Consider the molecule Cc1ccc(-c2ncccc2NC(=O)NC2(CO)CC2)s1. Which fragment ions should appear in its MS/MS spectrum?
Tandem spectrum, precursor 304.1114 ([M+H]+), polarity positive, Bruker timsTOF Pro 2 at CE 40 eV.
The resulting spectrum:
Tall, over 30%: 191.0647 [C10H11N2S+]	199.0330 [C11H7N2S+]	217.0438 [C11H9N2OS+]
Medium, 5 to 30%: 184.0640
Short, up to 5%: 155.0612	157.0765	158.0839	202.0200 [C10H6N2OS+]
